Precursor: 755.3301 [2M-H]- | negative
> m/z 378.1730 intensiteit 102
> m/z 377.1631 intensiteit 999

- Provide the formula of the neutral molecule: C21H22N4O3
- Which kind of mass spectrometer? Bruker timsTOF Pro 2
- Which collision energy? 20 eV
- CCS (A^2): 261.1
